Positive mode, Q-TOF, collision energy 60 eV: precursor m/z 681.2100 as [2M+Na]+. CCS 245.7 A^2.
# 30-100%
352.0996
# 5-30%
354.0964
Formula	C15H20FNO4S
